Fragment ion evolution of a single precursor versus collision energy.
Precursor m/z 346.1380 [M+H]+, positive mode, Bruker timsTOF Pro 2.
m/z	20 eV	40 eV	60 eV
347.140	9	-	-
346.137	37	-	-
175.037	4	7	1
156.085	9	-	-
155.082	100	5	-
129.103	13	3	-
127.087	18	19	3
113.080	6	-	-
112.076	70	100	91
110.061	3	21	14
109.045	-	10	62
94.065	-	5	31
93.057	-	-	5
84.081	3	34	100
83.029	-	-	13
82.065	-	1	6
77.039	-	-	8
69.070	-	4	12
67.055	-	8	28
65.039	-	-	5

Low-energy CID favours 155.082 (C7H11N2O2+), whereas high-energy CID favours 84.081 (C5H10N+).
What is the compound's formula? C15H18F3N3O3. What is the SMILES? NC(=O)C1CCN(C(=O)NCc2ccccc2OC(F)(F)F)CC1. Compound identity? N1-{[2-(trifluoromethoxy)phenyl]methyl}piperidine-1,4-dicarboxamide.
